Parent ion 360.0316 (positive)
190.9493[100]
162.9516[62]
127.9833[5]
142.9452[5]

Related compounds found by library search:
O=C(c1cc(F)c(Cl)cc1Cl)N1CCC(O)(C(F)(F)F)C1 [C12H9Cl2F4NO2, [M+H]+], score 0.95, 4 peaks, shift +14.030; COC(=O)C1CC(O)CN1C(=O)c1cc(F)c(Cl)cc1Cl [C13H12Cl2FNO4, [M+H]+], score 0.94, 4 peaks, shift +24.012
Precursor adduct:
[M+H]+
exact_mass_neutral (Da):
359.0240
Formulas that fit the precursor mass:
C14H12Cl2FN3O3 (+1.0 ppm), C13H11F6NS2 (+1.7 ppm), C12H8ClF2N5O4 (+2.9 ppm); 142 CHNOPSFCl formulas within 10 ppm
Formula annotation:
C14H12Cl2FN3O3
Ion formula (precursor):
C14H13Cl2FN3O3+
Annotated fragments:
162.9516 C6H2Cl2F+, 142.9452 C6HCl2+
Best-matching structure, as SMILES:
Cc1nnc(C2CC(O)CN2C(=O)c2cc(F)c(Cl)cc2Cl)o1
Instrument:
Bruker timsTOF Pro 2
Energy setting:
60 eV
Collision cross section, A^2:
174.6
